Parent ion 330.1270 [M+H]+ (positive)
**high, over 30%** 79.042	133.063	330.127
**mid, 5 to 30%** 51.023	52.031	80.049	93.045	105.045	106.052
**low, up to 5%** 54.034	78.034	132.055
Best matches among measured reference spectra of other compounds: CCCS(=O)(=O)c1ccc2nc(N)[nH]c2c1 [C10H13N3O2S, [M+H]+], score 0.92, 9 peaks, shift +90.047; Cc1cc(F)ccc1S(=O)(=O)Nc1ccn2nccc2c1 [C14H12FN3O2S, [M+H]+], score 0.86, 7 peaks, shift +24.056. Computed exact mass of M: 329.1198. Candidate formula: C17H19N3O2S. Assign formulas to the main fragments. 133.063 C7H7N3+; 132.055 C7H6N3+. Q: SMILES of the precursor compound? Cc1cc(C)c(C)c(S(=O)(=O)Nc2ccn3nccc3c2)c1C. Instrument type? Orbitrap ID-X, MSn scans merged into one pseudo-MS2. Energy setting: NCE 20/40/45/60 merged.
